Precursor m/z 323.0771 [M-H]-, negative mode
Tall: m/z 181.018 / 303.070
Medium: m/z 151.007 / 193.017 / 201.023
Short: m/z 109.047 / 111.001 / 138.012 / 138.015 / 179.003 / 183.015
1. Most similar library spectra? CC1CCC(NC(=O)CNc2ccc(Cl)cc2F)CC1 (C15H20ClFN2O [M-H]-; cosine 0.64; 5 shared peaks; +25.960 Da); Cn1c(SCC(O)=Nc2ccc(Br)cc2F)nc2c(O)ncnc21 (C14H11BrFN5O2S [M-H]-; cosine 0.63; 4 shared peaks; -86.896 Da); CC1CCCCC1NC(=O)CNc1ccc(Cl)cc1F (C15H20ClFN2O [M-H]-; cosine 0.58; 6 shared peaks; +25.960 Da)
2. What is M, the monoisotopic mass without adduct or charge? 324.0841
3. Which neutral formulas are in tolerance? C16H15ClF2N2O (+0.9 ppm), C12H17FO9 (-4.0 ppm), C11H15ClF6N2 (+4.9 ppm), C11H12N6O6 (+7.9 ppm), C7H16F4N6S2 (+9.2 ppm); 76 CHNOPSFCl formulas within 10 ppm
4. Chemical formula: C16H15ClF2N2O
5. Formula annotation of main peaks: 303.070 C16H13ClFN2O-, 201.023 C8H7ClFN2O-, 193.017 C9H6ClN2O-, 181.018 C8H6ClN2O-, 151.007 C7H4ClN2-
6. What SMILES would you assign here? O=C(CNc1ccc(Cl)cc1F)NCCc1ccc(F)cc1
7. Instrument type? Bruker timsTOF Pro 2
8. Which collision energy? 20 eV
9. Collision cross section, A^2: 180.5
